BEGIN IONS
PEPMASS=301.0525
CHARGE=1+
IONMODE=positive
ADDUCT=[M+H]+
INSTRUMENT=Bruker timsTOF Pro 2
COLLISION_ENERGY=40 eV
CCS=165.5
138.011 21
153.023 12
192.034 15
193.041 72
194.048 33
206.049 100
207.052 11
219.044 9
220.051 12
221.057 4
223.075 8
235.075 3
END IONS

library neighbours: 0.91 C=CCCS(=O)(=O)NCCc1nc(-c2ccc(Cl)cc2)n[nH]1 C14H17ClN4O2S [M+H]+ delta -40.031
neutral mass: 300.0448
formula: C11H13ClN4O2S
fragments: 223.075 C10H12ClN4+, 219.044 C10H8ClN4+, 206.049 C10H9ClN3+, 194.048 C9H9ClN3+, 192.034 C9H7ClN3+
rdbe: 7
smiles: CS(=O)(=O)NCCc1nc(-c2ccc(Cl)cc2)n[nH]1
